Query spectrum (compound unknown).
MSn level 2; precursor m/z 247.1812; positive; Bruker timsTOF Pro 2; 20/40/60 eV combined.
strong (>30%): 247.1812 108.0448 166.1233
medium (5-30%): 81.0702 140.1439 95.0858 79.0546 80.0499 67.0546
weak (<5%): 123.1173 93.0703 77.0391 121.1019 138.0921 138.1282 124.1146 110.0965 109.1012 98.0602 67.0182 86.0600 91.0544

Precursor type [M+H]+; M(neutral) = 247.1812 - 1.0073 = 246.1739 Da.
5 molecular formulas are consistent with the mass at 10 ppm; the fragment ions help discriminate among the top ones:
C12H23FN2O2 -1.8 ppm, 31%
C15H22N2O +2.9 ppm, 99%
C8H19FN8 +9.2 ppm, 27%
Fragment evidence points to C15H22N2O; deviation +2.9 ppm, 6 rings plus double bonds.
Which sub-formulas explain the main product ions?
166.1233 C10H16NO+, loss of C5H7N
140.1439 C9H18N+, loss of C6H5NO
123.1173 C9H15+, loss of C6H8N2O
108.0448 C6H6NO+, loss of C9H17N
95.0858 C7H11+, loss of C8H12N2O
81.0702 C6H9+, loss of C9H14N2O
80.0499 C5H6N+, loss of C10H17NO
79.0546 C6H7+, loss of C9H16N2O
67.0546 C5H7+, loss of C10H16N2O
Rough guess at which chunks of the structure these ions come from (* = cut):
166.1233 *C(=O)N1CCC2(CCCC2)CC1
140.1439 *N1CCC2(CCCC2)CC1
123.1173 *CCC1(CC*)CCCC1
108.0448 *C(=O)c1cc[nH]c1C
The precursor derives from 8-(2-methyl-1H-pyrrole-3-carbonyl)-8-azaspiro[4.5]decane (C15H22N2O), SMILES Cc1[nH]ccc1C(=O)N1CCC2(CCCC2)CC1.
